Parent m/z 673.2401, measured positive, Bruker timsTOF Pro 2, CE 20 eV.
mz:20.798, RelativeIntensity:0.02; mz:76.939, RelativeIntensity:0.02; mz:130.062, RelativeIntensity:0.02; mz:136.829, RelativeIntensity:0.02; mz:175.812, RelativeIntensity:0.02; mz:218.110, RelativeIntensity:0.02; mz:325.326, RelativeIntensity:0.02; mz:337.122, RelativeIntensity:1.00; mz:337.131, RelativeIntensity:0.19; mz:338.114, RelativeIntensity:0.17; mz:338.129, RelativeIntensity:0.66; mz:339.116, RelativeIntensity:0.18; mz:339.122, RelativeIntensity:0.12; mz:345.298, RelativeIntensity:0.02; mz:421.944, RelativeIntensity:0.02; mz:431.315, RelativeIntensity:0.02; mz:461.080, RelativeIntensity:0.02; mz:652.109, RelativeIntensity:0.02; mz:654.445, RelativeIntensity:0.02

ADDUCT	[2M+H]+
FORMULA	C16H18ClFN4O
PRECURSOR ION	C32H37Cl2F2N8O2+
